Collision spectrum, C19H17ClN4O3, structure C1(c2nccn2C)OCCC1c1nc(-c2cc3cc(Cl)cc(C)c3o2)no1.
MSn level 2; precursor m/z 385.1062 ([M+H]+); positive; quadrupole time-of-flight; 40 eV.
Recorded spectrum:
179.082,100% 111.056,66%[C5H7N2O+] 133.077,55%[C8H9N2+] 161.072,42% 205.017,39%[C10H6ClN2O+] 109.040,37%[C5H5N2O+] 149.072,28%[C8H9N2O+] 97.029,22% 151.087,20%[C8H11N2O+] 135.093,18%[C8H11N2+] 121.076,15%[C7H9N2+] 148.064,12% 107.061,10%[C6H7N2+] 83.061,9%[C4H7N2+] 124.064,9% 120.069,9%[C7H8N2+] 108.069,8%[C6H8N2+]
CCS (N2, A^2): 193.4
